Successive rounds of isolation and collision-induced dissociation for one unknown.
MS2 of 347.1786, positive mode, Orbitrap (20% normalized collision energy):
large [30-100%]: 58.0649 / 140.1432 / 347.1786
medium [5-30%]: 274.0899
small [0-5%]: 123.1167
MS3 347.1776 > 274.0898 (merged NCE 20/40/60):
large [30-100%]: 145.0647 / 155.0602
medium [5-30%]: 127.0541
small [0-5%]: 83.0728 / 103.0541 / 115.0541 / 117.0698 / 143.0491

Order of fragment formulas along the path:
C19H27N2O2S+ -(C4H11N)-> C15H16NO2S+
1. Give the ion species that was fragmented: [M+H]+
2. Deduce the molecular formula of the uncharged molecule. C19H26N2O2S
3. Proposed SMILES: CC1(C)CC(NS(=O)(=O)c2cccc3ccccc23)CC(C)(C)N1
